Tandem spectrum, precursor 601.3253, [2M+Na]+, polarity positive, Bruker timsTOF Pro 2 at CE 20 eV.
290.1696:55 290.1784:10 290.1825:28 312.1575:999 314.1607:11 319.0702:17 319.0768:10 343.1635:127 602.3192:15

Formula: C17H23NO3
Precursor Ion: C34H46N2NaO6+
